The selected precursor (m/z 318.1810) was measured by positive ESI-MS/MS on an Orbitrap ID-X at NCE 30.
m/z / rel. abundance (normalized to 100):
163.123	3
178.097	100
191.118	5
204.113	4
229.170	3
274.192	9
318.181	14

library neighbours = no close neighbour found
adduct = [M+H]+
formula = C17H23N3O3
fragments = 274.192 C16H24N3O+; 204.113 C11H14N3O+; 178.097 C9H12N3O+
groups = carboxylic acid, amide, pyrimidine
smiles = CC(C)Cc1ncc(NC(=O)C2(C(=O)O)CC3(CCC3)C2)cn1
